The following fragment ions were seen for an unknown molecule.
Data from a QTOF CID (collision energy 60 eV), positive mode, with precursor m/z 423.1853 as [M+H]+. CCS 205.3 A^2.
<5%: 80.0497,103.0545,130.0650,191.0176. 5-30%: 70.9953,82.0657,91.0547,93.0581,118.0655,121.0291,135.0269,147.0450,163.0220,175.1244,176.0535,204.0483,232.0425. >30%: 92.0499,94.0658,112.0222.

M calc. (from [M+H]+): 423.1853 - 1.0073 = 422.1780 Da
formula_candidates=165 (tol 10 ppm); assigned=C23H26N4O2S; error=+0.9 ppm; rdbe=13
Explaining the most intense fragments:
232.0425 C12H10NO2S+, loss of C11H17N3
204.0483 C11H10NOS+, loss of C12H17N3O
176.0535 C10H10NS+, loss of C13H17N3O2
175.1244 C11H15N2+, loss of C12H12N2O2S
121.0291 C7H5O2+, loss of C16H22N4S
112.0222 C5H6NS+, loss of C18H21N3O2
94.0658 C6H8N+, loss of C17H19N3O2S
92.0499 C6H6N+, loss of C17H21N3O2S
82.0657 C5H8N+, loss of C18H19N3O2S
Match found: C23H26N4O2S / Cc1nc(COc2cccc(C(=O)NC3CCN(Cc4cccnc4)CC3)c2)cs1
